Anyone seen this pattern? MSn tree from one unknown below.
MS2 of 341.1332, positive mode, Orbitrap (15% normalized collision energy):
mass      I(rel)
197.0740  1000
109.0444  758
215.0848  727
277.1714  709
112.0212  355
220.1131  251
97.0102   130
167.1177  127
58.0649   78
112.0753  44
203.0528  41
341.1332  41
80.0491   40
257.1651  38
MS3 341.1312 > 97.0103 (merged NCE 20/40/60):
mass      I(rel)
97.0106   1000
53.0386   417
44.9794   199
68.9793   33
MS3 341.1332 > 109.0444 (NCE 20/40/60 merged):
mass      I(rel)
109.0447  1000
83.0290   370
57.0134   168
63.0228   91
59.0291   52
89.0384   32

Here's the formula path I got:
C16H22FN2O3S+ -(C9H16N2O3S)-> C7H6F+
ADDUCT: [M+H]+
FORMULA: C16H21FN2O3S
SMILES: c1cc(F)ccc1CS(=O)(=O)N1CCC(C(=O)NC2CC2)CC1
